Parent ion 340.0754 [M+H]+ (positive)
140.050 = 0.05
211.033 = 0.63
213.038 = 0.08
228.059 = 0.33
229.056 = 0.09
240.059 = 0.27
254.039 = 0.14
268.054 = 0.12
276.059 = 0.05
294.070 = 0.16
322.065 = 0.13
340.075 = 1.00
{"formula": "C17H13N3O3S", "fragments": "322.065 C17H12N3O2S+, 294.070 C16H12N3OS+, 276.059 C16H10N3S+, 268.054 C14H10N3OS+, 254.039 C13H8N3OS+, 240.059 C13H10N3S+, 228.059 C12H10N3S+, 211.033 C12H7N2S+", "neutral_losses": "H2O (water) to 322.065; CH2O2 (formic acid (or H2O + CO)) to 294.070", "smiles": "O=C1CC(C(=O)Nc2ccc(-c3nc4ccccc4s3)cn2)CO1", "instrument": "Bruker timsTOF Pro 2", "collision_energy": "20/40/60 eV combined", "ccs": "183.9"}
